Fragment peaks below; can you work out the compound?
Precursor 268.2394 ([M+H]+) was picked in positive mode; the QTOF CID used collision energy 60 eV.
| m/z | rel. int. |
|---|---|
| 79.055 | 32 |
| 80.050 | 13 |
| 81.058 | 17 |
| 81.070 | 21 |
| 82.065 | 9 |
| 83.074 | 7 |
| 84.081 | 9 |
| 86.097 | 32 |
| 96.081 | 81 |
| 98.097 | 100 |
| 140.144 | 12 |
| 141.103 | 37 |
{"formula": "C15H29N3O", "smiles": "C1(CNC(=O)NC(C)C2CC2)CCCN(C(C)C)C1"}
